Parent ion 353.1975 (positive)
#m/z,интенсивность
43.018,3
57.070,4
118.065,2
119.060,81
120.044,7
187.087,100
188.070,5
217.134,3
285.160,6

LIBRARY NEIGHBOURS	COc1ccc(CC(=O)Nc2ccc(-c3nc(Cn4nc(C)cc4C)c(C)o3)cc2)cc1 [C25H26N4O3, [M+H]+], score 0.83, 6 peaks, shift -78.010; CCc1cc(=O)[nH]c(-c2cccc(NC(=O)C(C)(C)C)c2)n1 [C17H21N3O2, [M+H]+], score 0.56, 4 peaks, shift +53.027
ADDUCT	[M+H]+
CANDIDATE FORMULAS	C12H26ClFN8O (0.0 ppm), C20H24N4O2 (+0.8 ppm), C15H27F3N4S (-1.8 ppm), C12H28N6O4S (+2.7 ppm), C16H32O6S (-4.9 ppm); 21 CHNOPSFCl formulas within 5 ppm
FORMULA	C20H24N4O2
FRAGMENTS	285.160 C17H21N2O2+, 187.087 C11H11N2O+, 120.044 C7H6NO+
SMILES	Cc1oc(-c2ccc(NC(=O)CC(C)(C)C)cc2)nc1Cn1cccn1
NAME	3,3-DIMETHYL-N-(4-{5-METHYL-4-[(1H-PYRAZOL-1-YL)METHYL]-1,3-OXAZOL-2-YL}PHENYL)BUTANAMIDE
INSTRUMENT	Orbitrap ID-X
COLLISION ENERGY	NCE 60%
